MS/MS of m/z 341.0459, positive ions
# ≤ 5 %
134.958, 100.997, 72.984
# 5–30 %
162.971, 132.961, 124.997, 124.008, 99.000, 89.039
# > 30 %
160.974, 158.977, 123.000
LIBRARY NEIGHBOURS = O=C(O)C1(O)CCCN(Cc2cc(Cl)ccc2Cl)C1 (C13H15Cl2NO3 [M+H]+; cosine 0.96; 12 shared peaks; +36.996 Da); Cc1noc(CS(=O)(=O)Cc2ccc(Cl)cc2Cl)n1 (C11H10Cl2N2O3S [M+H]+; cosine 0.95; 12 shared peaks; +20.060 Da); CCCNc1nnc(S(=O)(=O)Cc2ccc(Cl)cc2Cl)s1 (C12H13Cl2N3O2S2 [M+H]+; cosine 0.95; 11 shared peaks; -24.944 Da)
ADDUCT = [M+H]+
CANDIDATE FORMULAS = C9H11F2N4O6P (+0.6 ppm), C15H14Cl2N2O3 (+1.4 ppm), C21H9ClN2O (-5.0 ppm), C10H20Cl2F2N2S2 (-7.9 ppm), C22H9FOS (+8.3 ppm); 139 CHNOPSFCl formulas within 10 ppm
FORMULA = C15H14Cl2N2O3
SMILES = COCC(=O)Nc1ccc(=O)n(Cc2ccc(Cl)c(Cl)c2)c1
INSTRUMENT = Bruker timsTOF Pro 2
COLLISION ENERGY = 60 eV
CCS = 181.1
